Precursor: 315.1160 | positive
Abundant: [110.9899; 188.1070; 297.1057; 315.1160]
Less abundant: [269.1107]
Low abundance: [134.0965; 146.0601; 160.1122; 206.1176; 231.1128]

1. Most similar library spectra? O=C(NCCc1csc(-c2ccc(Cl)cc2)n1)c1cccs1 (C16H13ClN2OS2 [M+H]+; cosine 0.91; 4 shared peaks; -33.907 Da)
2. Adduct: [M+H]+
3. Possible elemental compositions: C17H18N2O2S (-0.6 ppm), C14H16F2N2O4 (+2.9 ppm), C13H21ClF2O4 (-2.9 ppm), C11H24Cl2N4S (-3.7 ppm), C10H15FN8OS (+4.4 ppm); 26 CHNOPSFCl formulas within 5 ppm
4. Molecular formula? C17H18N2O2S
5. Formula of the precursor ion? C17H19N2O2S+
6. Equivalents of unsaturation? 10
7. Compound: N-[1-(3,5-dimethylphenyl)-2-oxopyrrolidin-3-yl]thiophene-2-carboxamide
8. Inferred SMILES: Cc1cc(C)cc(N2CCC(NC(=O)c3cccs3)C2=O)c1
9. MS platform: Orbitrap ID-X
10. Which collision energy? NCE 20%
